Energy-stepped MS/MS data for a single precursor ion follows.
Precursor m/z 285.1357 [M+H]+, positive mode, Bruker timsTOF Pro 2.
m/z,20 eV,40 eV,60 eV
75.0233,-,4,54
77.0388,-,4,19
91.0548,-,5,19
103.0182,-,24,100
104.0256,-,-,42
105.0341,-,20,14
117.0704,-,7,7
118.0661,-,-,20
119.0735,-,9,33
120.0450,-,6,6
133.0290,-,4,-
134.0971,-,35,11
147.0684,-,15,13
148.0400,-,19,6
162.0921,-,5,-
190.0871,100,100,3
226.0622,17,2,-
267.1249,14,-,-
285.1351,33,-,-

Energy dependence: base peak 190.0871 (C11H12NO2+) at low CE -> 103.0182 (C7H3O+) at high CE.
1. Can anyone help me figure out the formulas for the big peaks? 267.1249 C15H15N4O+; 226.0622 C12H8N3O2+; 190.0871 C11H12NO2+; 148.0400 C8H6NO2+; 134.0971 C9H12N+; 119.0735 C8H9N+; 118.0661 C8H8N+; 105.0341 C7H5O+
2. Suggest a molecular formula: C15H16N4O2
3. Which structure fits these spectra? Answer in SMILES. CC(C)NC(=O)c1ccc(C(=O)Nc2cnccn2)cc1
